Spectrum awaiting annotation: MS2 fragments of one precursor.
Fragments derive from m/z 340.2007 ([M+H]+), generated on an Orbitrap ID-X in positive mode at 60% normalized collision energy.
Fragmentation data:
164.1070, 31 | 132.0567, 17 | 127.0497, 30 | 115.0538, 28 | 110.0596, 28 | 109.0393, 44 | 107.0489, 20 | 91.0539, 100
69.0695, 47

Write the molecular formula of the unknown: C20H25N3O2
Please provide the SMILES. c1cc(C2(NC(=O)c3cc(C)n(C(C)C4CC4)n3)CC2)ccc1OC
Name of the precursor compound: 1-(1-cyclopropylethyl)-N-[1-(4-methoxyphenyl)cyclopropyl]-5-methyl-1H-pyrazole-3-carboxamide
